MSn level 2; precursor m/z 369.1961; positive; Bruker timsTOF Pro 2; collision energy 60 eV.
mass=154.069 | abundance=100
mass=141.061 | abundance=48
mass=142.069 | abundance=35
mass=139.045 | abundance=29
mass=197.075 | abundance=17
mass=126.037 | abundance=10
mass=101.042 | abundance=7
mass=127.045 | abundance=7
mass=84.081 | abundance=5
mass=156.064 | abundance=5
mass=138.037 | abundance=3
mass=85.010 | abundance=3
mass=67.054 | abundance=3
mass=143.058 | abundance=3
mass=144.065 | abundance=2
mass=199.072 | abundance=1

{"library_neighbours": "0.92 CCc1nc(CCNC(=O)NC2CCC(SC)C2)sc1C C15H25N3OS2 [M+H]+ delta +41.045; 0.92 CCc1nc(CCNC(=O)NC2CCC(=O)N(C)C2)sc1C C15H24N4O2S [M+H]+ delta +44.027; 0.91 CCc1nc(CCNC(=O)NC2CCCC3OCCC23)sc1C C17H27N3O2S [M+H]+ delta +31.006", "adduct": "[M+H]+", "candidate_formulas": "C17H28N4O3S (+1.7 ppm), C14H24N8O4 (-8.8 ppm), C13H24N10OS (+9.0 ppm); 52 CHNOPSFCl formulas within 10 ppm", "formula": "C17H28N4O3S", "fragments": "197.075 C9H13N2OS+, 154.069 C8H12NS+, 142.069 C7H12NS+, 141.061 C7H11NS+, 139.045 C7H9NS+", "groups": "urea, carbamate, piperidine, thiazole", "smiles": "CCOC(=O)N1CCC(NC(=O)NCCc2nc(CC)c(C)s2)CC1"}
